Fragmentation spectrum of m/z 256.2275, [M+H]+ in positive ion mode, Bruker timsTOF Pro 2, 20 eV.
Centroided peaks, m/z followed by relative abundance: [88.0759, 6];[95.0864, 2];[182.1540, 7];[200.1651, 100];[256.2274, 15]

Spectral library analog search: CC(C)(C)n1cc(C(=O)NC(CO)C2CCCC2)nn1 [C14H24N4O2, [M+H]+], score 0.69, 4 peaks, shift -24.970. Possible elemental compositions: C15H29NO2 (+1.5 ppm). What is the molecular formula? C15H29NO2. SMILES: CC1(C)CC(NC2CCC(CO)CC2)C(C)(C)O1.
